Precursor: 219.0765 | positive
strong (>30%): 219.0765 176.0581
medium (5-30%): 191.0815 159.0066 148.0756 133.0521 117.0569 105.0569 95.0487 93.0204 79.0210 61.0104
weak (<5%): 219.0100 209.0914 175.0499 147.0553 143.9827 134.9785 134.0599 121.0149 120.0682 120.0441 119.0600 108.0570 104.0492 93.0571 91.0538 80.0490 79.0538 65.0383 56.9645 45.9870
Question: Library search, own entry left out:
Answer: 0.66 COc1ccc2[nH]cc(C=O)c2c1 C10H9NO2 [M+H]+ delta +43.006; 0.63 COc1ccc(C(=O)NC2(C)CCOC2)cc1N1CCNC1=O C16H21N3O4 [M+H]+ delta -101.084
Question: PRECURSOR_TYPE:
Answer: [M+H-H2O]+
Question: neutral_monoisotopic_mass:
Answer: 236.0797
Question: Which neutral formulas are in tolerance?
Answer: C11H12N2O4 (+0.3 ppm), C9H14F2N2OS (+1.3 ppm), C11H18ClFS (-1.6 ppm), C6H13ClN6O2 (+4.0 ppm); 5 CHNOPSFCl formulas within 5 ppm
Question: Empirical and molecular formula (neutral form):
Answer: C11H12N2O4
Question: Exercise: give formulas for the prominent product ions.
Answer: 191.0815 C10H11N2O2+; 176.0581 C9H8N2O2+; 133.0521 C8H7NO+
Question: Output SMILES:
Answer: COc1ccc(C(=O)O)cc1N1CCNC1=O
Question: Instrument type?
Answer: Orbitrap ID-X
Question: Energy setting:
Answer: stepped or merged NCE 20/30/60
